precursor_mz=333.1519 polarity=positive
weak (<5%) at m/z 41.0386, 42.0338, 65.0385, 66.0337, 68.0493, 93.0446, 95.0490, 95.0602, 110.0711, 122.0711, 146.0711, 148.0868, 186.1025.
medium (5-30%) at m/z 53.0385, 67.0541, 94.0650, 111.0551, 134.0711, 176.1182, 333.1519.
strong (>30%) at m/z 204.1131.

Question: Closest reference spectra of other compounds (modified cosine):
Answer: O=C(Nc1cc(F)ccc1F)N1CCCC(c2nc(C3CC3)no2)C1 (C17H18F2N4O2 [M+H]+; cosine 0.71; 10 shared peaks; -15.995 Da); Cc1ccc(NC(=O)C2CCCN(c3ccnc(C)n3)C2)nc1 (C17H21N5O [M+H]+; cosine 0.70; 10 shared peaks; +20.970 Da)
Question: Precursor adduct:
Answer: [M+H]+
Question: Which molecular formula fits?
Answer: C17H18F2N4O
Question: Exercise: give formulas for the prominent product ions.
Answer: 204.1131 C11H14N3O+; 176.1182 C10H14N3+; 134.0711 C7H8N3+; 94.0650 C6H8N+; 67.0541 C5H7+; 65.0385 C5H5+; 53.0385 C4H5+; 42.0338 C2H4N+
Question: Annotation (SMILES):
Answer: Cc1ccc(N2CCCC(C(=O)Nc3ccc(F)cc3F)C2)nn1
Question: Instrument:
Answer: Orbitrap ID-X, MSn scans merged into one pseudo-MS2
Question: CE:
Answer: NCE 20/30/40/60 merged
